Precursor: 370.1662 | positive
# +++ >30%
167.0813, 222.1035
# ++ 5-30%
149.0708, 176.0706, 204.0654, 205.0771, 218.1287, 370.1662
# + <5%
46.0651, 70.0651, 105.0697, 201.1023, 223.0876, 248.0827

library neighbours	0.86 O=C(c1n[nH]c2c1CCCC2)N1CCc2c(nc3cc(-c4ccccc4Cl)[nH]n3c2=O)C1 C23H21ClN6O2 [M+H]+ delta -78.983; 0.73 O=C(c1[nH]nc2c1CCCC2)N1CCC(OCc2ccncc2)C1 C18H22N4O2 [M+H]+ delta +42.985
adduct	[M+H]+
candidate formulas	C19H20FN5O2 (-3.2 ppm), C17H19F4N5 (+3.4 ppm), C11H22ClF2N9O (-4.0 ppm), C12H25F5N3O2P (-4.1 ppm); 30 CHNOPSFCl formulas within 5 ppm
formula	C19H20FN5O2
fragments	222.1035 C11H13FN3O+, 218.1287 C12H16N3O+, 205.0771 C11H10FN2O+, 149.0708 C8H9N2O+
smiles	c1(C(=O)N2CCC(Nc3nc4c(F)cccc4o3)C2)n[nH]c2c1CCCC2
instrument	Orbitrap ID-X
collision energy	NCE 30
